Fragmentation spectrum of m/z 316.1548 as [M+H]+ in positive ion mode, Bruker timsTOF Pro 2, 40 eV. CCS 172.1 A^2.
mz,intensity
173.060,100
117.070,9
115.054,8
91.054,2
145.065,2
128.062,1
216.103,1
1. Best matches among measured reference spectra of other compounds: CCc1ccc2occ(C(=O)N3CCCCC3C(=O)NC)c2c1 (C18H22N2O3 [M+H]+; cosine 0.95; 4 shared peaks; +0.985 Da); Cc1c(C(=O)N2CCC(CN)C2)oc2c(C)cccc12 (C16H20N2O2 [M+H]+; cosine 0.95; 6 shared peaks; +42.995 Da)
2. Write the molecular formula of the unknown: C18H21NO4
3. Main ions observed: 173.060 C11H9O2+, 117.070 C9H9+, 115.054 C9H7+
4. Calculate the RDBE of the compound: 9
5. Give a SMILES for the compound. c1(C(=O)N2CCOC3COCCC32)oc2c(C)cccc2c1C
